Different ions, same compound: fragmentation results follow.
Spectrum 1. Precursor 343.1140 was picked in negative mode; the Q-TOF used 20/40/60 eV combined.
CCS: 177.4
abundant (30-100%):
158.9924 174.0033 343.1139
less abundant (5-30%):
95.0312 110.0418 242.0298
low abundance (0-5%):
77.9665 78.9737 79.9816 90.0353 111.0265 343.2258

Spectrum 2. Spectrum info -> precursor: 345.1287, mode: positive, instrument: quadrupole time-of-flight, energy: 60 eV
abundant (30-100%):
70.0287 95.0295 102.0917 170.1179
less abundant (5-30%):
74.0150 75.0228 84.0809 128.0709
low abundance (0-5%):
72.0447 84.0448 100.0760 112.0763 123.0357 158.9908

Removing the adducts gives 344.1213 from 343.1140 as [M-H]-; 344.1214 from 345.1287 as [M+H]+.
- Give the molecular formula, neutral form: C15H21FN2O4S
- Exercise: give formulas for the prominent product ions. from the [M+H]+ precursor, 170.1179 C9H16NO2+; 102.0917 C5H12NO+; 95.0295 C6H4F+; 75.0228 C6H3+; 70.0287 C3H4NO+
- Which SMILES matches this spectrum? CC1CN(C(=O)CCCNS(=O)(=O)c2ccc(F)cc2)CCO1
